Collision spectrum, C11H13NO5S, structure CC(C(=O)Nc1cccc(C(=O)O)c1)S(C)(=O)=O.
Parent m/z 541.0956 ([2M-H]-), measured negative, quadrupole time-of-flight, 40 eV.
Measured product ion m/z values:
107.0167 18
118.0301 6
162.0198 100
270.0436 66
Ion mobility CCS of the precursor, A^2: 235.6
